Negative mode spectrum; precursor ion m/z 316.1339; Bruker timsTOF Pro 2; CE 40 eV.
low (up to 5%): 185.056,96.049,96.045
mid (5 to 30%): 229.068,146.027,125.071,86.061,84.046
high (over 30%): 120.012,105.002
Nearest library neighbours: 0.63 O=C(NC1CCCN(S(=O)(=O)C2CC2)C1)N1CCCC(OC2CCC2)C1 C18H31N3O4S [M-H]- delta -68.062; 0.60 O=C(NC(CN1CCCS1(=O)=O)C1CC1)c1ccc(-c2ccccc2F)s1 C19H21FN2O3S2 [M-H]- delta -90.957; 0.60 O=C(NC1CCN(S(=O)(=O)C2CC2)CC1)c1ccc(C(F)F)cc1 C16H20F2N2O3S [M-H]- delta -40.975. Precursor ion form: [M-H]-. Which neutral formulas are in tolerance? C13H23N3O4S (+0.8 ppm), C10H24FN3O5S (-2.8 ppm), C15H21F2NO4 (-8.5 ppm); 43 CHNOPSFCl formulas within 10 ppm. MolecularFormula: C13H23N3O4S. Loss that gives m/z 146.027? C8H14N2O2. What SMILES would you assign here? C1CCN(S(=O)(=O)C2CC2)CC1NC(=O)N1CCOCC1.
